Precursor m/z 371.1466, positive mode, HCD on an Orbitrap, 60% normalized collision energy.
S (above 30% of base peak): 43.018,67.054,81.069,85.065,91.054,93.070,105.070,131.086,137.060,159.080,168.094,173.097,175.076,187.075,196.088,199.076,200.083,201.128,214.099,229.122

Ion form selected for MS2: [M+Na]+
Which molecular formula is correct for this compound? C19H24O6
Enter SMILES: CC(=O)OC1CCC(C)C2(C)C(OC(C)=O)c3c(C)coc3C(=O)C12
